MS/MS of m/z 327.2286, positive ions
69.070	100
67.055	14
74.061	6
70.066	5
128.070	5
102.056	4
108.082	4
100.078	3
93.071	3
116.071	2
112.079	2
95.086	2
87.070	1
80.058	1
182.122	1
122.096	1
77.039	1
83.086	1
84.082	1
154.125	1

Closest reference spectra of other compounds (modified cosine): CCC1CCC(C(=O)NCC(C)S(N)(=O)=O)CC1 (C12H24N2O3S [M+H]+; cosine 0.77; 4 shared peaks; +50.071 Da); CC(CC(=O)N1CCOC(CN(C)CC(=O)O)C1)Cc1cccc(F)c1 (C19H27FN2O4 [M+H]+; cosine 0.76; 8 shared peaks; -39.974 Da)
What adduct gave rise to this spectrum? [M+H]+
Determine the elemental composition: C17H30N2O4
Precursor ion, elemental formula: C17H31N2O4+
Which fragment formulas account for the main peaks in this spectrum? 74.061 C3H8NO+; 69.070 C5H9+; 67.055 C5H7+
How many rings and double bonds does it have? 4
What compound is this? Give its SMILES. CC(C)CC1(C(=O)N2CCOC(CN(C)CC(=O)O)C2)CCC1
MS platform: Bruker timsTOF Pro 2
CE: 60 eV
Collision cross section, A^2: 176.3
